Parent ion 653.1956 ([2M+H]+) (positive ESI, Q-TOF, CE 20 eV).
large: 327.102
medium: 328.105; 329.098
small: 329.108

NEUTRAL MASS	326.0936
FORMULA	C14H18N2O5S
RDBE	7
